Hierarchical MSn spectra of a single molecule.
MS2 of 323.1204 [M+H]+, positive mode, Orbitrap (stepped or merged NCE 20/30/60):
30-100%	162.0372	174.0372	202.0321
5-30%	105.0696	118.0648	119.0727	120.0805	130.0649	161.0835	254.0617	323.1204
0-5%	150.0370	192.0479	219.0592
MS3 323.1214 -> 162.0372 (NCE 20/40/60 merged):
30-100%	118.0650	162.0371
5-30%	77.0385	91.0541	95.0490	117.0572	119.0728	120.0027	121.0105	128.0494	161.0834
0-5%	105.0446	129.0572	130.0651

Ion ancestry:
C19H19N2OS+ -(C10H11NO)-> C9H8NS+
Formula: C19H18N2OS
Smiles: c1cccc2c1c(SCC(=O)N1CCc3ccccc31)cn2C
